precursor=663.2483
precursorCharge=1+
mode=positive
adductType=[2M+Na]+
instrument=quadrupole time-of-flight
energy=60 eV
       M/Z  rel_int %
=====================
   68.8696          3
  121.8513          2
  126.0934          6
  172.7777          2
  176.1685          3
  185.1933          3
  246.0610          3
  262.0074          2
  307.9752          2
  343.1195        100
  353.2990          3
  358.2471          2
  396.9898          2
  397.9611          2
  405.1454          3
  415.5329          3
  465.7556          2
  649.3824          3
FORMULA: C17H21ClN2O2
GROUPS: amide, alcohol, benzene ring, indole, piperidine, aryl chloride
SMILES: Cc1cc(Cl)cc2cc(C(=O)N3CCC(CO)CC3C)[nH]c12
NAME: [(2S,4S)-1-(5-chloro-7-methyl-1H-indole-2-carbonyl)-2-methylpiperidin-4-yl]methanol
